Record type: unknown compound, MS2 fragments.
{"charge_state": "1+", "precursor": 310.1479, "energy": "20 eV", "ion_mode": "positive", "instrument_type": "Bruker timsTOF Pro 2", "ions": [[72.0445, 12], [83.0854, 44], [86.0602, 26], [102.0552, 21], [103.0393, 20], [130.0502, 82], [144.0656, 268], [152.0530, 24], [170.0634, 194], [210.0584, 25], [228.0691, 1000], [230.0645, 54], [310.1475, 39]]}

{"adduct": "[M+H]+", "formula": "C16H23NO3S", "smiles": "O=C(COC1CCCCC1)N1CCOC(c2cccs2)C1"}
